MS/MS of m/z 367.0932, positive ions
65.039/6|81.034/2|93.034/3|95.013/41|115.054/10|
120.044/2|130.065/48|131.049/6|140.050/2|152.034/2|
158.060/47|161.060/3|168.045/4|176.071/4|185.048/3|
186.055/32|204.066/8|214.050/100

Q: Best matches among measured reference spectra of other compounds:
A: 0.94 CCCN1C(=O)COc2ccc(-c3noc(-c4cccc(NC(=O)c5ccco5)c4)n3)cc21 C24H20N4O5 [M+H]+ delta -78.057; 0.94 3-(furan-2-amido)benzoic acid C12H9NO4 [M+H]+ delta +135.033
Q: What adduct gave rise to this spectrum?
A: [M+H]+
Q: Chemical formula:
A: C19H14N2O6
Q: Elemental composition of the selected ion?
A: C19H15N2O6+
Q: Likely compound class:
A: Anilides
Q: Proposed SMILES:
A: c1(NC(=O)c2ccco2)cccc(C(=O)Nc2ccc(O)c(C(=O)O)c2)c1
Q: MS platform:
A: Orbitrap ID-X
Q: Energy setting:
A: NCE 60
